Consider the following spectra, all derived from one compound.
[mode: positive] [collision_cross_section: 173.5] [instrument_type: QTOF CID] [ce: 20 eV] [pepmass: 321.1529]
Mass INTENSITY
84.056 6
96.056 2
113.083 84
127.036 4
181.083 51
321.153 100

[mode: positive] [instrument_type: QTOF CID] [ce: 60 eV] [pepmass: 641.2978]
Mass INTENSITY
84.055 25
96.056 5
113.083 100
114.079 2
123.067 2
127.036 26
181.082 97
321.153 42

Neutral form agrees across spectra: 320.1456 from 321.1529 as [M+H]+; 320.1453 from 641.2978 as [2M+H]+.
FORMULA	C16H18F2N4O
FRAGMENTS	from the [2M+H]+ precursor, 181.082 C11H11F2+; 113.083 C4H9N4+; 96.056 C4H6N3+; 84.055 C3H6N3+
SMILES	n1(C)cnnc1CNC(=O)C1(c2ccc(F)cc2F)CCCC1
